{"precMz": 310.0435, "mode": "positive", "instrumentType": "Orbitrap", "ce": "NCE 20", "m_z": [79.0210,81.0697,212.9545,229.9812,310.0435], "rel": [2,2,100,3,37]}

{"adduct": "[M+H-H2O]+", "formula": "C14H18BrNO3", "fragments": "229.9812 C8H9BrNO2+; 212.9545 C8H6BrO2+", "smiles": "COc1ccc(Br)c(C(=O)NCC2(O)CCCC2)c1"}
